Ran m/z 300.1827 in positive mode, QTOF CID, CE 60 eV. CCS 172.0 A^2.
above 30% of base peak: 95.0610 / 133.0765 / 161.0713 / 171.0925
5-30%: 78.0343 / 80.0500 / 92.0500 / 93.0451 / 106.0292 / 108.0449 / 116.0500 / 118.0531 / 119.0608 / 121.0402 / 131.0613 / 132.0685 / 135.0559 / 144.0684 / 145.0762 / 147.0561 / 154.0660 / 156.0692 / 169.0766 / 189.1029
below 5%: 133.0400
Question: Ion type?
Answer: [M+H]+
Question: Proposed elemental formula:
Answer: C16H21N5O
Question: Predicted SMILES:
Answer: n1cccc(C(=O)NC(C)c2cn[nH]c2)c1N1CCCCC1
Question: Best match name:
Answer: 2-(piperidin-1-yl)-N-[1-(1H-pyrazol-4-yl)ethyl]pyridine-3-carboxamide
